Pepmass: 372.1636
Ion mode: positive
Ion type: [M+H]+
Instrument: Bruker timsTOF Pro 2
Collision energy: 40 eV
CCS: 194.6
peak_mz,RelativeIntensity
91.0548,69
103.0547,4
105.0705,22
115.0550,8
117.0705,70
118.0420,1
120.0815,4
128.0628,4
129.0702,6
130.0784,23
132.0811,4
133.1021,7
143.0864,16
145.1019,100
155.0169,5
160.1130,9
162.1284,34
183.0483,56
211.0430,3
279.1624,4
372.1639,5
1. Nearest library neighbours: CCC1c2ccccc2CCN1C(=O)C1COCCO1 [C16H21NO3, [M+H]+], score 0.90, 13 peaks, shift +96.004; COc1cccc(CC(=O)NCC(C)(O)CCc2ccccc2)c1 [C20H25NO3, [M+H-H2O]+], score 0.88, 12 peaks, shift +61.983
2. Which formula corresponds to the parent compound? C21H25NO3S
3. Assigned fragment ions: 183.0483 C9H11O2S+, 162.1284 C11H16N+, 145.1019 C11H13+, 117.0705 C9H9+, 91.0548 C7H7+
4. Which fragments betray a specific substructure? 91.0548 = benzyl/tropylium
5. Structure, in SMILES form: CCC1Cc2ccccc2CN1C(=O)Cc1cccc(S(=O)(=O)CC)c1
6. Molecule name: 2-[3-(ethanesulfonyl)phenyl]-1-(3-ethyl-1,2,3,4-tetrahydroisoquinolin-2-yl)ethan-1-one
